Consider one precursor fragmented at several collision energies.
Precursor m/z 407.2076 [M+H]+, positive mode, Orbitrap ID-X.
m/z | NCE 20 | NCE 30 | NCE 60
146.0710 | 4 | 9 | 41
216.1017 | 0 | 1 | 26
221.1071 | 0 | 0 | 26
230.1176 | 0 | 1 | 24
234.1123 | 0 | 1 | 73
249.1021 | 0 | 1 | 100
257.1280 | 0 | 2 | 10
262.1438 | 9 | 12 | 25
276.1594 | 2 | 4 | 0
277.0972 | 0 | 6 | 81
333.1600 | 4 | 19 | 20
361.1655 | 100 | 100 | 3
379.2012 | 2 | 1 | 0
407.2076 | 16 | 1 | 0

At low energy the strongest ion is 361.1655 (C21H21N4O2+), but at high energy 249.1021 (C16H13N2O+) outgrows it.
fragments	361.1655 C21H21N4O2+; 333.1600 C21H21N2O2+; 277.0972 C17H13N2O2+; 262.1438 C15H20NO3+; 249.1021 C16H13N2O+; 234.1123 C13H16NO3+; 230.1176 C14H16NO2+; 221.1071 C15H13N2+
formula	C23H26N4O3
smiles	CCOC(=O)C1=C(C)NC2=C(C(=O)CC(C)(C)C2)C1c1cn(-c2ccccc2)nn1
